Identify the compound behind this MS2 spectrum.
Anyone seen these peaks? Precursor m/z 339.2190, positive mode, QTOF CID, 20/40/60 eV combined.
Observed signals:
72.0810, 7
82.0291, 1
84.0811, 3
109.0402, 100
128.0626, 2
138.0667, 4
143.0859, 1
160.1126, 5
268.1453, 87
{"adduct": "[M+H]+", "neutral_losses": "C4H9N (pyrrolidine) to 268.1453", "diagnostic_ions": "84.0811 = tetrahydropyridinium (piperidine type)", "formula": "C20H26N4O", "rdbe": "10", "groups": "amide, tertiary amine, benzene ring, piperidine, pyrrolidine, pyrazole", "smiles": "Cc1[nH]ncc1C(=O)N1CCC(c2ccccc2)(N2CCCC2)CC1"}
